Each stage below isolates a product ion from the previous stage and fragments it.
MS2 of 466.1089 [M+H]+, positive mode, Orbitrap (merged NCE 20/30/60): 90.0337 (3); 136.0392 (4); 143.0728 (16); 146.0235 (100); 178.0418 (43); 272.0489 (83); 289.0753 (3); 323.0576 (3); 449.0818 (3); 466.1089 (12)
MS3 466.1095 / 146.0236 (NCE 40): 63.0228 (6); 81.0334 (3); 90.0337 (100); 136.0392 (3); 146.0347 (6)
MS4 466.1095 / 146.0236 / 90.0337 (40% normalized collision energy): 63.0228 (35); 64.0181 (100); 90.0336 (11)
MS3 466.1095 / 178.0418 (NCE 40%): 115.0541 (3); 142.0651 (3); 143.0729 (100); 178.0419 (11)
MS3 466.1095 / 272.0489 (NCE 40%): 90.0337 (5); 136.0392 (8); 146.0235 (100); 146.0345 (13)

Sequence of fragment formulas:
C23H21ClN5O2S+, minus C15H17ClN4S gives C8H4NO2+, minus C2O2 gives C6H4N+
C23H21ClN5O2S+, minus C13H12N4O2S gives C10H9ClN+
C23H21ClN5O2S+, minus C10H11ClN2 gives C13H10N3O2S+
What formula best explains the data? C23H20ClN5O2S
Which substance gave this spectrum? N-(3-{[2-(5-CHLORO-1H-INDOL-3-YL)ETHYL]CARBAMOYL}PHENYL)-5-CYCLOPROPYL-1,3,4-THIADIAZOLE-2-CARBOXAMIDE
Can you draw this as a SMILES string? O=C(NCCc1c[nH]c2ccc(Cl)cc12)c1cccc(NC(=O)c2nnc(C3CC3)s2)c1
